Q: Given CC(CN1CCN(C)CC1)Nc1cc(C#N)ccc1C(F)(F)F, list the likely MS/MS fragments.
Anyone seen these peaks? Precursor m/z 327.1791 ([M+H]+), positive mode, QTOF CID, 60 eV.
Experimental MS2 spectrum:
m/z, norm. int. [%]
70.065, 49
97.076, 30
98.084, 31
98.096, 36
125.020, 18
152.031, 100
159.036, 44
179.042, 45
